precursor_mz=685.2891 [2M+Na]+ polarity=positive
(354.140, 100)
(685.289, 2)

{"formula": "C18H19F2N3O", "instrument": "Bruker timsTOF Pro 2", "collision_energy": "20 eV", "ccs": "244.8"}
